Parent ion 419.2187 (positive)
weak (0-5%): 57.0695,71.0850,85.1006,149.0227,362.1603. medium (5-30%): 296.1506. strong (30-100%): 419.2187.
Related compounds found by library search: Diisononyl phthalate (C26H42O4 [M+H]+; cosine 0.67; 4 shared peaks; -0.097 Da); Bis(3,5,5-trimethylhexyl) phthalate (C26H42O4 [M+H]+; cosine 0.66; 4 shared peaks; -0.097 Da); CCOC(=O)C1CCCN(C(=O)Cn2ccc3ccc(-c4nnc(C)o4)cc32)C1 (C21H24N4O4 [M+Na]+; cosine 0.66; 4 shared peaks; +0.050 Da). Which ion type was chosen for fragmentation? [M+H]+. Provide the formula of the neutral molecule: C23H26N6O2. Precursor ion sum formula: C23H27N6O2+. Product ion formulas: 296.1506 C16H18N5O+; 71.0850 C5H11+. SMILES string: COc1ccccc1NC(=O)Nc1cccc(-c2ccc(N3CCN(C)CC3)nn2)c1. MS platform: Orbitrap ID-X. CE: 20% (normalized).
